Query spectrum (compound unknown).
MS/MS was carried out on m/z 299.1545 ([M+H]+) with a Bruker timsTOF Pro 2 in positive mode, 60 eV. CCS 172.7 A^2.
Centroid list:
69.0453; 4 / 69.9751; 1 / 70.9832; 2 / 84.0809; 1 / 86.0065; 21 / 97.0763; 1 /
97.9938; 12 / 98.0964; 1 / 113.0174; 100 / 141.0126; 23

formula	C13H22N4O2S
name	1-{3-methyl-4-[2-(methylamino)-1,3-thiazole-5-carbonyl]piperazin-1-yl}propan-2-ol
smiles	CNc1ncc(C(=O)N2CCN(CC(C)O)CC2C)s1
